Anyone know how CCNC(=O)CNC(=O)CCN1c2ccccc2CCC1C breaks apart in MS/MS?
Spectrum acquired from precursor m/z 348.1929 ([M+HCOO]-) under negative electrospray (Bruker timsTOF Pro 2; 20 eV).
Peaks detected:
tall, > 30 %: 155.082 [C7H11N2O2-]. medium, 5–30 %: 302.190 [C17H24N3O2-]	146.096 [C10H12N-].
CCS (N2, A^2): 186.5
